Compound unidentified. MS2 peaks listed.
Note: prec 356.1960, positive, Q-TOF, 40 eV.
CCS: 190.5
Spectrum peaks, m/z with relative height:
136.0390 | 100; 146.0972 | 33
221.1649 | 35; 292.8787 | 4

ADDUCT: [M+H]+
FORMULA: C20H25N3O3
SMILES: C(C1OCCN(C)C1c1ccccc1)N(C)C(=O)c1ccc(C)[nH]c1=O
